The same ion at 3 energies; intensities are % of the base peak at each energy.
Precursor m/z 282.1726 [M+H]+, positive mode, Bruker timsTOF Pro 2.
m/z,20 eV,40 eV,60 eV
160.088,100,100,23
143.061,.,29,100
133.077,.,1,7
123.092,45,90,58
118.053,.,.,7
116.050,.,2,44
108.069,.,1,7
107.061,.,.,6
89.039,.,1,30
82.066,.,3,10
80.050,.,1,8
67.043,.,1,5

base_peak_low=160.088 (C9H10N3+); base_peak_high=143.061 (C9H7N2+)
Question: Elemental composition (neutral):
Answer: C16H19N5
Question: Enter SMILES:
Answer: c1cc2ncnc(NC(C)c3cn(C)nc3C)c2cc1C
